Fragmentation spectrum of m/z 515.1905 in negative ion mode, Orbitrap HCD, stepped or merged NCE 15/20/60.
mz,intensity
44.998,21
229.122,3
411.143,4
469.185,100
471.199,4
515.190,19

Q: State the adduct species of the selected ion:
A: [M+HCOO]-
Q: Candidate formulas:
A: C24H29F3O6 (+1.4 ppm), C19H33ClF2N4O3S (-1.5 ppm), C26H30O8 (-3.8 ppm), C21H30N2O10 (+4.8 ppm); 130 CHNOPSFCl formulas within 5 ppm
Q: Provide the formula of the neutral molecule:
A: C26H30O8
Q: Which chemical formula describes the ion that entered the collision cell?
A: C27H31O10-
Q: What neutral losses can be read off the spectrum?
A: CO2 (carbon dioxide) to 471.199, CH2O2 (formic acid from the adduct) to 469.185
Q: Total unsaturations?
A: 12
Q: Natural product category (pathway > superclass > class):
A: Terpenoids; Triterpenoids
Q: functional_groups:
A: lactone, ketone, furan, epoxide
Q: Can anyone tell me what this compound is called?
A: Limonin
Q: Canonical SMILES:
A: CC1(C)OC2CC(=O)OCC23C1CC(=O)C1(C)C3CCC2(C)C(c3ccoc3)OC(=O)C3OC321
Q: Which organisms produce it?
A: Citrus reticulata, Citrus medica, Citrus deliciosa, Citrus japonica, among others
